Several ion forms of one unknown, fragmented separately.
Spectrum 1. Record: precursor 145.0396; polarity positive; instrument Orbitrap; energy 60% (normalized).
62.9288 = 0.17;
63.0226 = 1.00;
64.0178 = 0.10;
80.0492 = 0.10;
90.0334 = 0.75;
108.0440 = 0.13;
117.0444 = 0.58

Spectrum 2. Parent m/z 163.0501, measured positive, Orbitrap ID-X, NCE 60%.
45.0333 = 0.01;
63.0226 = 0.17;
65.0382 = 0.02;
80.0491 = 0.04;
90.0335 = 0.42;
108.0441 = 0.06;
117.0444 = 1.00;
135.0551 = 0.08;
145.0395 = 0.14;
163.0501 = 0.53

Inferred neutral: 162.0429 from 145.0396 as [M+H-H2O]+, 162.0428 from 163.0501 as [M+H]+
Which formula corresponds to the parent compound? C8H6N2O2
Fragmentation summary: from the [M+H]+ precursor, 145.0395 C8H5N2O+, 135.0551 C7H7N2O+, 117.0444 C7H5N2+
Connectivity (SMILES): O=C(O)c1c[nH]c2cccnc12
